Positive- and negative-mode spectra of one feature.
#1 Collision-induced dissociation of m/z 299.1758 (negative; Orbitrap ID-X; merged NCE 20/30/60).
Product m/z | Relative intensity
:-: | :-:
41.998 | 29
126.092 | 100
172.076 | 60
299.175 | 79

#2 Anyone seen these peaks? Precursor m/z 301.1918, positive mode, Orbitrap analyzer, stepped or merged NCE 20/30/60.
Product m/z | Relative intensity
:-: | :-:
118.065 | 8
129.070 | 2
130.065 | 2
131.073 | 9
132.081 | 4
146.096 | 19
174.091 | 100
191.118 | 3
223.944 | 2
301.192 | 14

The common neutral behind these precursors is 300.1831 from 299.1758 as [M-H]-; 300.1845 from 301.1918 as [M+H]+.
From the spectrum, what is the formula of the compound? C18H24N2O2. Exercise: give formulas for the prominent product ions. from the [M-H]- precursor, 172.076 C11H10NO-, 126.092 C7H12NO-, 41.998 CNO-. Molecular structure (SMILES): c1cc(N2CC(NC(=O)C3CCCCC3)CC2=O)ccc1C.
